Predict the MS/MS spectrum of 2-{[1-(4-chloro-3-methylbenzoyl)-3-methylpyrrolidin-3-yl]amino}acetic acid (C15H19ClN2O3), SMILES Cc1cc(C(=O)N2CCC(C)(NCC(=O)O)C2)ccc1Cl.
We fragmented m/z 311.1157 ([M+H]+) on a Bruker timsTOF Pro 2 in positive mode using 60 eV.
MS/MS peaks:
89.0391=22 <C7H5+>
99.0003=13
125.0162=100 <C7H6Cl+>
153.0123=31
